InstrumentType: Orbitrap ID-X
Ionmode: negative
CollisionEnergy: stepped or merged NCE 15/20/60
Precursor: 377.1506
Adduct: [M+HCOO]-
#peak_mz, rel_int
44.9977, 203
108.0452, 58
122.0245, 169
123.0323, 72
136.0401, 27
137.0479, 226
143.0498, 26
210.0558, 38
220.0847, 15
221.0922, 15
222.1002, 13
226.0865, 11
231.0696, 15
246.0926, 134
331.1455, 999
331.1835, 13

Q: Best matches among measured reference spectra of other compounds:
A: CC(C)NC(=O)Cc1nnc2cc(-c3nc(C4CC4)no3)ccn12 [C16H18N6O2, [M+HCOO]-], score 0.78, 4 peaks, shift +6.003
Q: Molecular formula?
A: C18H21FN2O3
Q: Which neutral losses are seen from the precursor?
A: CH2O2 (formic acid from the adduct) to 331.1455
Q: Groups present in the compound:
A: amide; benzene ring; pyridine; aryl fluoride
Q: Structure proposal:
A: O=c1cc(C)n(CC(=O)NC(C)C)cc1OCc1ccccc1F
